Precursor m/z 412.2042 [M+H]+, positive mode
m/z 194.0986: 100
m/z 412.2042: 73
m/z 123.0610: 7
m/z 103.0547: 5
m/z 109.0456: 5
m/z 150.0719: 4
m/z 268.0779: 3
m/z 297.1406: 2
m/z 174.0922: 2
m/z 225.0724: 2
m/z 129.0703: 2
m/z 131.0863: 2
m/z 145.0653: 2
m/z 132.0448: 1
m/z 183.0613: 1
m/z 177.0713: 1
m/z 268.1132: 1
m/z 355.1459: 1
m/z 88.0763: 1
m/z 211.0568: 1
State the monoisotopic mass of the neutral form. 411.1958
Candidate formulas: C17H32Cl2FN5O (+0.3 ppm), C23H26FN3O3 (+2.7 ppm), C17H28F3N3O5 (-2.9 ppm), C16H29N9S2 (-4.4 ppm), C21H25F4N3O (+8.6 ppm); 90 CHNOPSFCl formulas within 10 ppm
Assigned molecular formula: C23H26FN3O3
MS2 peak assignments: 268.0779 C16H11FNO2+, 194.0986 C11H13FNO+, 150.0719 C9H9FN+, 109.0456 C7H6F+, 103.0547 C8H7+
Q: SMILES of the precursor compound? O=C(NC1CC1)c1cccc(CNC(=O)C(c2ccccc2F)N2CCOCC2)c1
Instrument: Bruker timsTOF Pro 2
Collision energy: stepped 20/40/60 eV
Collision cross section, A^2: 197.2
